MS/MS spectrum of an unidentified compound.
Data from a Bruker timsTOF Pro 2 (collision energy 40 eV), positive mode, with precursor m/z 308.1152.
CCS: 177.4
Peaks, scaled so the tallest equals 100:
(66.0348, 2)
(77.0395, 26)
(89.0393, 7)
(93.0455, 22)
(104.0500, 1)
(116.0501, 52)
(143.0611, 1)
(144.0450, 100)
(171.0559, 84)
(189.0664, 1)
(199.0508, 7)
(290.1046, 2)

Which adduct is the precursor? [M+H]+. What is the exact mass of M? 307.1069. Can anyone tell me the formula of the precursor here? C16H14N5O2+. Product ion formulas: 171.0559 C10H7N2O+, 93.0455 C5H5N2+, 77.0395 C6H5+. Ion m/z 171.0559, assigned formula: C10H7N2O+. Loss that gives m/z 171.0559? C6H7N3O. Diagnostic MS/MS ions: 77.0395 = phenyl. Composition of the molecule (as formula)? C16H13N5O2. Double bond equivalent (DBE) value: 13. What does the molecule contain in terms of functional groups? amide, benzene ring. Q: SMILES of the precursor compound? O=C(NCc1cnccn1)c1cnc(Oc2ccccc2)cn1. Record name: 5-phenoxy-N-[(pyrazin-2-yl)methyl]pyrazine-2-carboxamide.
